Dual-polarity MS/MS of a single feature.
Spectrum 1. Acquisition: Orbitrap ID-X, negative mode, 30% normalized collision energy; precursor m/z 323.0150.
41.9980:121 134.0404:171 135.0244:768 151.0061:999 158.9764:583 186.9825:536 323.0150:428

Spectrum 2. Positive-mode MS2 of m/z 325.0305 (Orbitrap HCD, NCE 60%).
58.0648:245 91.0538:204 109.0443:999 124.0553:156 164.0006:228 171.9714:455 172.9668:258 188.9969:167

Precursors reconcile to 324.0223 from 323.0150 as [M-H]-, 324.0232 from 325.0305 as [M+H]+.
1. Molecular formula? C15H11Cl2FN2O
2. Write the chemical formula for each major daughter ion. from the [M-H]- precursor, 151.0061 C7H4ClN2-; 41.9980 CNO-
3. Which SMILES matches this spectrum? O=C(Cc1ccc(F)cc1)NN=Cc1ccc(Cl)cc1Cl
